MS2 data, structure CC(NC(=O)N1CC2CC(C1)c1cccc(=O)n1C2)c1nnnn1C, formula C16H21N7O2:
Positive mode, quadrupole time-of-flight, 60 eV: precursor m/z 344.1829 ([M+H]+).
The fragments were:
- major (30-100%): 146.061 [C9H8NO+] 160.076 [C10H10NO+] 174.092 [C11H12NO+]
- moderate (5-30%): 130.066 [C9H8N+] 132.045 [C8H6NO+] 133.053 134.060 [C8H8NO+] 148.076 [C9H10NO+] 158.061 [C10H8NO+] 159.068 172.076 [C11H10NO+] 217.098 [C12H13N2O2+]
